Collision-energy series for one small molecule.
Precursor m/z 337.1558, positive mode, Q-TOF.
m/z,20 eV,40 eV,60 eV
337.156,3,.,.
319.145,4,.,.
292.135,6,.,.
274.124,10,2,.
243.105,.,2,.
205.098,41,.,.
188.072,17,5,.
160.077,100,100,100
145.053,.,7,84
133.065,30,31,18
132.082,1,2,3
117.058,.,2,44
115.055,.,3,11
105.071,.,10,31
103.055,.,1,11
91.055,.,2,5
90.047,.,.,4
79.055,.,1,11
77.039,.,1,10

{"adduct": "[M+H]+", "formula": "C20H20N2O3", "smiles": "COc1ccc2[nH]cc(CC(=O)NC3c4ccccc4CC3O)c2c1"}
